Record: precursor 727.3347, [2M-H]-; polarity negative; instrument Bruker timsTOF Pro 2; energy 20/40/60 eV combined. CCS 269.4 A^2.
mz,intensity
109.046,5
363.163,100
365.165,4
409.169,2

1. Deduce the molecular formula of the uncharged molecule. C21H21FN4O
2. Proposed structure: O=C(Cc1ccc(F)cc1)Nc1ccc(-c2nnc3n2CCCCC3)cc1
